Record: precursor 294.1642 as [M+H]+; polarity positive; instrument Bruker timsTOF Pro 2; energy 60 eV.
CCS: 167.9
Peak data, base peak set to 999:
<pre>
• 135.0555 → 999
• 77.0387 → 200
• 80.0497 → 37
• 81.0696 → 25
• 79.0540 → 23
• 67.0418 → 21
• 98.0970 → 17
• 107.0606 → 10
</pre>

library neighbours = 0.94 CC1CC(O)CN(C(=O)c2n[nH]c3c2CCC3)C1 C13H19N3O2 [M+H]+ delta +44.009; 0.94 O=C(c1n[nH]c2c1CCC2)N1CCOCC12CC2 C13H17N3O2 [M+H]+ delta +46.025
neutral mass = 293.1562
formula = C15H23N3OS
fragments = 135.0555 C7H7N2O+; 80.0497 C5H6N+; 77.0387 C6H5+
smiles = CCSC1CCCCN(C(=O)c2n[nH]c3c2CCC3)C1
name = 1-{1H,4H,5H,6H-cyclopenta[c]pyrazole-3-carbonyl}-3-(ethylsulfanyl)azepane
